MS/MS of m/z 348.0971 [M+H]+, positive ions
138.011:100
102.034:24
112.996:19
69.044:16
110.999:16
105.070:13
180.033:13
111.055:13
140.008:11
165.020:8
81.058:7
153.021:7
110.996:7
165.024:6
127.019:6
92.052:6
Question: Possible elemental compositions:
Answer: C14H14ClN7O2 (+0.2 ppm), C10H23FN3O3PS2 (-1.2 ppm), C14H22ClN3OS2 (+1.6 ppm), C13H18ClN3O6 (+4.1 ppm), C8H19Cl2N7O4 (+6.5 ppm); 90 CHNOPSFCl formulas within 10 ppm
Question: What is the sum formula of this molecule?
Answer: C14H14ClN7O2
Question: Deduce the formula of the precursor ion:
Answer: C14H15ClN7O2+
Question: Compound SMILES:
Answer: Cc1noc(C(C)NC(=O)Cn2nnc(-c3ccc(Cl)cc3)n2)n1
Question: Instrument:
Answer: Bruker timsTOF Pro 2
Question: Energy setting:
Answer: 60 eV
Question: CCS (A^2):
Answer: 181.9
